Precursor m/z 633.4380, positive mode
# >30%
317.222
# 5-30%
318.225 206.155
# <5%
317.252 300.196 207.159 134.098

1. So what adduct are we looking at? [2M+H]+
2. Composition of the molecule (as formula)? C19H28N2O2
3. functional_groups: amide, primary amine, benzene ring, pyrrolidine
4. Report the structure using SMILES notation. NC1CCCC1C(=O)N1CCC(OCCCc2ccccc2)C1
5. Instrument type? Bruker timsTOF Pro 2
6. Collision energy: 40 eV
7. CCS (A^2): 257.6
